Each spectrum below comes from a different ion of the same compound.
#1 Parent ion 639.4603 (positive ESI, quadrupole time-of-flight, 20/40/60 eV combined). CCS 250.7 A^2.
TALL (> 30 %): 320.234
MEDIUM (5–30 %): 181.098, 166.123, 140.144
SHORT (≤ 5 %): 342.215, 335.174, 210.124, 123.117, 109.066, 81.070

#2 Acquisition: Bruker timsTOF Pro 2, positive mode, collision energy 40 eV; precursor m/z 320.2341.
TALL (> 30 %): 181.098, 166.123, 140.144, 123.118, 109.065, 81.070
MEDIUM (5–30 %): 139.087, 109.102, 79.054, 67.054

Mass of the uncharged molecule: 319.2265 from 639.4603 as [2M+H]+; 319.2268 from 320.2341 as [M+H]+.
1. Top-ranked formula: C18H29N3O2
2. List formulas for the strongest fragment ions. from the [M+H]+ precursor, 181.098 C9H13N2O2+; 140.144 C9H18N+; 123.118 C9H15+; 109.065 C7H9O+; 81.070 C6H9+
3. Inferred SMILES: Cc1noc(C)c1CCCNC(=O)N1CC(C)C2CCCCC21
